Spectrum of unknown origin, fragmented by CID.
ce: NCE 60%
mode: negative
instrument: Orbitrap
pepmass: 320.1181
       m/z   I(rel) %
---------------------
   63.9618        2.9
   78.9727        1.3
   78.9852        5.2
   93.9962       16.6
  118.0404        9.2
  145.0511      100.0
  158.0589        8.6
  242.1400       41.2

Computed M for [M-H]-: 320.1181 + 1.0073 = 321.1254
Mass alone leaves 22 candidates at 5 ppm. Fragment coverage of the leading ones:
C14H19N5O2S -1.8 ppm, 100%
C13H23NO6S +2.4 ppm, 14%
C12H13F2N9 -2.6 ppm, 64%
C14H16F5N3 -3.3 ppm, 64%
C9H22F2N3O5P -3.5 ppm, 22%
m/z 242.1400 unexplained by C12H13F2N9; explained by C14H19N5O2S as C13H16N5-.
Taking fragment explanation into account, C14H19N5O2S ranks highest (-1.8 ppm; RDBE 8).
So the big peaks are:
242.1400 C13H16N5-, loss of CH2O2S
158.0589 C8H6N4-, loss of C6H12NO2S
145.0511 C7H5N4-, loss of C7H13NO2S
93.9962 CH4NO2S-, loss of C13H14N4
78.9852 CH3O2S-, loss of C13H15N5
Here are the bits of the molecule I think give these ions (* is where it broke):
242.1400 *N1CCC(CNc2ncnc3cnccc23)CC1
158.0589 *CNc1ncnc2cnccc12
145.0511 *Nc1ncnc2cnccc12
93.9962 *N(*)S(C)(=O)=O
ID: O=S(C)(=O)N1CCC(CNc2ncnc3cnccc23)CC1  FORMULA: C14H19N5O2S
